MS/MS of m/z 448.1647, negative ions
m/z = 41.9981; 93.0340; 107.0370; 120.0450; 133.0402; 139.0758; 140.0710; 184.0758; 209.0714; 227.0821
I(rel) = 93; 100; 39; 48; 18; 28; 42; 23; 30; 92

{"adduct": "[M+Cl]-", "neutral_mass": "413.1951", "formula": "C22H27N3O5", "diagnostic_ions": "41.9981 = cyanate", "smiles": "NC(=O)c1ccccc1Oc1ccc(NC(=O)NC(CCO)C2CCOCC2)cc1", "instrument": "Orbitrap ID-X", "collision_energy": "NCE 60%"}
